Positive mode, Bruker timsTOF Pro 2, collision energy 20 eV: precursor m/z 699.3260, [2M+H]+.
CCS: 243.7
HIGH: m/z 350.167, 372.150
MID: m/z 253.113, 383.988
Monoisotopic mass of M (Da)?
349.1602
Which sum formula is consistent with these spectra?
C18H21F2N3O2
Exercise: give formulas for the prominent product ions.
350.167 C18H22F2N3O2+
2D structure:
CCC(NC(=O)N1CCc2c(F)ccc(F)c2C1)c1c(C)noc1C
